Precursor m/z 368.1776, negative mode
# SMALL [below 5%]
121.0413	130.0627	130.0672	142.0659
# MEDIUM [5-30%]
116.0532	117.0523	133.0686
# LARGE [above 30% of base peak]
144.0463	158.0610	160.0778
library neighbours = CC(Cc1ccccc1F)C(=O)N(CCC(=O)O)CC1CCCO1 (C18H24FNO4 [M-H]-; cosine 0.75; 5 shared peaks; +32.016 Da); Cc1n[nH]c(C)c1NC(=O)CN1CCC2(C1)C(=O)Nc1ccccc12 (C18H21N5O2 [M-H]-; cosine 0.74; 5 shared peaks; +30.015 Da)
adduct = [M-H]-
candidate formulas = C13H25F6N3O2 (-0.6 ppm), C21H24FN3O2 (-1.0 ppm), C18H25F2N3O3 (-4.1 ppm); 48 CHNOPSFCl formulas within 10 ppm
formula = C21H24FN3O2
groups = amide; benzene ring; pyridine; piperidine; aryl fluoride
smiles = CC(Cc1ccccc1F)C(=O)NC1CCN(C(=O)c2ccncc2)CC1
instrument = Bruker timsTOF Pro 2
collision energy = 60 eV
ccs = 192.9
